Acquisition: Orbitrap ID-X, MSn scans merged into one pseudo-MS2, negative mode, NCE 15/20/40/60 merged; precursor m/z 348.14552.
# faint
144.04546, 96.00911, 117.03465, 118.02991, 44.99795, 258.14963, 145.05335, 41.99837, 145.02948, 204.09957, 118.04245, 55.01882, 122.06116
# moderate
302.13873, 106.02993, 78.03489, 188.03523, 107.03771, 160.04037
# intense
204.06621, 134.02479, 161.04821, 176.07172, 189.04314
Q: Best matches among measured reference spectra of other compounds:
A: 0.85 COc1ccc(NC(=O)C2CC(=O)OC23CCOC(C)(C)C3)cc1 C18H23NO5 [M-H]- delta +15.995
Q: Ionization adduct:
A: [M+HCOO]-
Q: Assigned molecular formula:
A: C17H21NO4
Q: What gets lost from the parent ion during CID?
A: CH2O2 (formic acid from the adduct) to 302.13873
Q: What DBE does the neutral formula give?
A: 8
Q: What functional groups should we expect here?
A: lactone; amide; methoxy; benzene ring
Q: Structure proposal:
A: COc1ccc(NC(=O)C2CC(=O)OC23CCCCC3)cc1
Q: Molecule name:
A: N-(4-methoxyphenyl)-2-oxo-1-oxaspiro[4.5]decane-4-carboxamide
